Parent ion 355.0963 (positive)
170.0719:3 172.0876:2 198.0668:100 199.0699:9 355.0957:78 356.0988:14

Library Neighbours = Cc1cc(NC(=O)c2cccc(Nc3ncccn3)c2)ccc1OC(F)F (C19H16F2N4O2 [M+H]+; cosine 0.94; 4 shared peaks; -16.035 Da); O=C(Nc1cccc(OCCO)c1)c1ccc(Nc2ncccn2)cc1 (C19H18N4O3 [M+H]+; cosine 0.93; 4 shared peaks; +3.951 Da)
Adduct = [M+H]+
Formula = C18H15ClN4O2
Name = N-(4-chloro-3-methoxyphenyl)-3-[(pyrazin-2-yl)amino]benzamide
Smiles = COc1cc(NC(=O)c2cccc(Nc3cnccn3)c2)ccc1Cl
Instrument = Bruker timsTOF Pro 2
Collision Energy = 20 eV
Ccs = 173.8
